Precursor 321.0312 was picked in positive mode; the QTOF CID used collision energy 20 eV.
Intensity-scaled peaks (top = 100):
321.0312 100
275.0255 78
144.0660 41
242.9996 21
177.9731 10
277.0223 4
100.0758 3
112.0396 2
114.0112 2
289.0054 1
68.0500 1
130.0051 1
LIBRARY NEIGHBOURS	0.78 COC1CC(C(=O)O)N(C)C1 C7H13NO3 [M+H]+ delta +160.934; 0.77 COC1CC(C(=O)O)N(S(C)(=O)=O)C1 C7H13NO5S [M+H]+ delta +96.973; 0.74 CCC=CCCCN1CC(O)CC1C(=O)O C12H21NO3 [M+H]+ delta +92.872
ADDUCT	[M+H]+
FORMULA	C11H13ClN2O5S
FRAGMENTS	275.0255 C10H12ClN2O3S+, 242.9996 C9H8ClN2O2S+, 144.0660 C6H10NO3+
RDBE	6
NAME	(2S,4R)-1-[(5-chloropyridin-3-yl)sulfonyl]-4-methoxypyrrolidine-2-carboxylic acid
SMILES	COC1CC(C(=O)O)N(S(=O)(=O)c2cncc(Cl)c2)C1
